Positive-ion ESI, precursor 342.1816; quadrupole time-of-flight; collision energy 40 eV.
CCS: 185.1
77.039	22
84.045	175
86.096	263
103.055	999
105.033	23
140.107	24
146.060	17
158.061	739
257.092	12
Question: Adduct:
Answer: [M+H]+
Question: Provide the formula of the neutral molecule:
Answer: C19H23N3O3
Question: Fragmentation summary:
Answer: 158.061 C10H8NO+; 86.096 C5H12N+; 84.045 C4H6NO+
Question: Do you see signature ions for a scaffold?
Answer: 77.039 = phenyl
Question: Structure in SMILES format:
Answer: CC(C)CN1CC(C(=O)NCc2ncc(-c3ccccc3)o2)CC1=O
